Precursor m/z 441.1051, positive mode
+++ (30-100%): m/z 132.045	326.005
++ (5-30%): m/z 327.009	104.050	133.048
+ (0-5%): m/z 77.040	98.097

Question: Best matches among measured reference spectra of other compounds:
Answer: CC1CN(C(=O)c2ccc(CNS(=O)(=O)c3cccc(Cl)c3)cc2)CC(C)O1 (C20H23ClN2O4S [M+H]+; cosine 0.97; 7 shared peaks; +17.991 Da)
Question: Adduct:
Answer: [M+H]+
Question: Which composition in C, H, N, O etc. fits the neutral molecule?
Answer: C20H22ClFN2O4S
Question: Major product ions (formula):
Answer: 326.005 C14H10ClFNO3S+
Question: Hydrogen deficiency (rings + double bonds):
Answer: 10
Question: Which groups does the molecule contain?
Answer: amide; sulfonamide; benzene ring; morpholine; aryl fluoride; aryl chloride
Question: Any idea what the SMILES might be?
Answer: CC1CN(C(=O)c2ccc(CNS(=O)(=O)c3ccc(F)c(Cl)c3)cc2)CC(C)O1
Question: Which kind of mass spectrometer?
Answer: Bruker timsTOF Pro 2
Question: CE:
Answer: 40 eV
Question: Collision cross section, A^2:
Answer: 197.7
